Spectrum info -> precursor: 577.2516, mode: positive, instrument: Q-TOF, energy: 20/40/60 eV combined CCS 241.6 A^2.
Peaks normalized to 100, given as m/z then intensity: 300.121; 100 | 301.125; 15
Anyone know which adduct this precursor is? [2M+Na]+
Neutral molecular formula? C15H19NO4
